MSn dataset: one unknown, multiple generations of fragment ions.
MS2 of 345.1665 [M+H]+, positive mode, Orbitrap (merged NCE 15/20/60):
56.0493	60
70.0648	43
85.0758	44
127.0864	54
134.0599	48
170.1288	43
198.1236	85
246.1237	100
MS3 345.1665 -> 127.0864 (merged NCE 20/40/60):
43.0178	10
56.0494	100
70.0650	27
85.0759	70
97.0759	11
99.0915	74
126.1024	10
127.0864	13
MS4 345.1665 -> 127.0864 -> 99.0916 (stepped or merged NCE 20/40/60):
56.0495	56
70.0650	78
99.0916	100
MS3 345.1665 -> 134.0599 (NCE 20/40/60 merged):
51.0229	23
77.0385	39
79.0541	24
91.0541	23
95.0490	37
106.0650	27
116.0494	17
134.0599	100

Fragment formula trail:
C16H21N6O3+ -(C10H10N4O2)-> C6H11N2O+ -(CO)-> C5H11N2+
Formula	C16H20N6O3
Smiles	CCNC(=O)N1CCN(C(=O)Cn2nnc3ccccc3c2=O)CC1
Name	N-ethyl-4-[2-(4-oxo-3,4-dihydro-1,2,3-benzotriazin-3-yl)acetyl]piperazine-1-carboxamide
